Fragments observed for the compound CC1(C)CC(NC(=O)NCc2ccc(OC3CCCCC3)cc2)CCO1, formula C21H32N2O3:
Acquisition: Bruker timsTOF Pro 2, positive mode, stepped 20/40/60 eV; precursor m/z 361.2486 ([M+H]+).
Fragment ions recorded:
[74.061,9][C3H8NO+]  [95.086,7][C7H11+]
[107.050,100][C7H7O+]  [130.123,19][C7H16NO+]
[167.082,7][C8H11N2O2+]  [189.128,28][C13H17O+]
[249.160,18][C14H21N2O2+]  [361.249,9][C21H33N2O3+]
Collision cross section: 196.2
